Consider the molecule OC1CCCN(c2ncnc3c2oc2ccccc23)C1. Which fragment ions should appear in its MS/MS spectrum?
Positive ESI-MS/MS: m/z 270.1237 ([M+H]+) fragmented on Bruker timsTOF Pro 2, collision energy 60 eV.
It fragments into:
|m/e|Rel. Int. %|annotation|
|---:|---:|---:|
|224.082|61|C13H10N3O+|
|198.067|67|C11H8N3O+|
|186.066|36|C10H8N3O+|
|184.063|37||
|171.055|72|C10H7N2O+|
|170.048|100|C10H6N2O+|
|169.041|50|C10H5N2O+|
|159.055|29||
|158.049|27||
|144.045|35||
|143.037|23||
|132.045|65||
|116.050|30||
|115.042|21||
|104.050|41||
|77.039|21|C6H5+|
Collision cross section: 159.1
